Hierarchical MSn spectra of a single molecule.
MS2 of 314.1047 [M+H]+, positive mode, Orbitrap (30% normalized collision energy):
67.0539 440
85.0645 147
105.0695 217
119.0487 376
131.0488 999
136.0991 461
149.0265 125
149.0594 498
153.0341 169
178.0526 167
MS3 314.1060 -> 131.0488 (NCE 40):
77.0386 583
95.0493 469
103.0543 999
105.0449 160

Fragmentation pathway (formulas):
C14H20NO5S+ -(C5H13NO4S)-> C9H7O+
Q: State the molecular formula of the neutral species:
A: C14H19NO5S
Q: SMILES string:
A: O=C(O)c1ccc(CCNS(=O)(=O)CC2CCCO2)cc1
